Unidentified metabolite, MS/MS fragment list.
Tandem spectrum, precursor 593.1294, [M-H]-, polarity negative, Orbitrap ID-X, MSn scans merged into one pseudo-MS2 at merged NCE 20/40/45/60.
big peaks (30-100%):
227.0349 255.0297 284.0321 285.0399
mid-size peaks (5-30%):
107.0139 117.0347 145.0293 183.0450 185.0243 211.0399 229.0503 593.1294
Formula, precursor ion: C30H25O13-. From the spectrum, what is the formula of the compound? C30H26O13. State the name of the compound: Tiliroside. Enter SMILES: O=C(C=Cc1ccc(O)cc1)OCC1OC(Oc2c(-c3ccc(O)cc3)oc3cc(O)cc(O)c3c2=O)C(O)C(O)C1O.
